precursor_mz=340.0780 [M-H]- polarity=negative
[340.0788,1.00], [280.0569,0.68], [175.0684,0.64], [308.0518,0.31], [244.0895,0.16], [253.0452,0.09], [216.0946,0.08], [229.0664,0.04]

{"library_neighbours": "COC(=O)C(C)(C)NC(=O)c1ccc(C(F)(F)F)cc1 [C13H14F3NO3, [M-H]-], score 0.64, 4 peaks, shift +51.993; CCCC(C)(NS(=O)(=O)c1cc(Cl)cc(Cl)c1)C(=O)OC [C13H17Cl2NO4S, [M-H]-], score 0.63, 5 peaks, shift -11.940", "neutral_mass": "341.0846", "candidate_formulas": "C10H19ClF3NO6 (-0.1 ppm), C14H16FN3O4S (+2.1 ppm), C11H20ClF4NO2S (+3.9 ppm); 87 CHNOPSFCl formulas within 10 ppm", "formula": "C14H16FN3O4S", "precursor_ion": "C14H15FN3O4S-", "fragments": "308.0518 C13H11FN3O3S-; 280.0569 C12H11FN3O2S-; 253.0452 C11H10FN2O2S-", "smiles": "COC(=O)C(C)(C)NS(=O)(=O)c1ccc(-n2cccn2)c(F)c1", "instrument": "Bruker timsTOF Pro 2", "collision_energy": "20 eV", "ccs": "175.2"}
